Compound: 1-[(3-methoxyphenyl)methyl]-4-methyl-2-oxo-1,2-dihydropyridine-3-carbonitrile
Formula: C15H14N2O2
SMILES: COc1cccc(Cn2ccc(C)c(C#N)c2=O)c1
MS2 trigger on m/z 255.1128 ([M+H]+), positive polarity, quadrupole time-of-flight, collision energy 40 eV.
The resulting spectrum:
- TALL, over 30%: 91.055,121.066
- MEDIUM, 5 to 30%: 77.039,78.047,106.042
CCS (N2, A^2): 160.1
